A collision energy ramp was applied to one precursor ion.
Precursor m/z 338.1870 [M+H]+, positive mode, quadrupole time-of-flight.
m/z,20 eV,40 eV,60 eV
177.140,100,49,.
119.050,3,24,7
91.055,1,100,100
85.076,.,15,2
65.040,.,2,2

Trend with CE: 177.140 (C11H17N2+) dominant early, 91.055 (C7H7+) dominant late.
Question: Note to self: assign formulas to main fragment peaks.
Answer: 177.140 C11H17N2+, 119.050 C8H7O+, 91.055 C7H7+, 85.076 C4H9N2+
Question: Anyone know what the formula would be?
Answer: C20H23N3O2
Question: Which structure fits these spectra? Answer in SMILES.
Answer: O=C(NC1COc2ccccc21)N1CCN(Cc2ccccc2)CC1
